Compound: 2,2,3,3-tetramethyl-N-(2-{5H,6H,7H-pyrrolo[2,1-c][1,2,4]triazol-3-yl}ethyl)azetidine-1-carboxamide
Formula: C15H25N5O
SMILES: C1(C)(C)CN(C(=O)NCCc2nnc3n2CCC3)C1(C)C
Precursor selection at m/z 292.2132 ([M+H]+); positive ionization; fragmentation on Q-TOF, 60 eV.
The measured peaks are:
(95.0485 : 0.06), (96.0566 : 0.03) C4H6N3+, (97.0402 : 0.03) C4H5N2O+, (108.0560 : 0.27) C5H6N3+, (123.0794 : 0.97) C8H11O+, (136.0873 : 1.00) C7H10N3+, (151.0622 : 0.06) C6H7N4O+, (179.0933 : 0.59) C8H11N4O+
CCS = 174.1
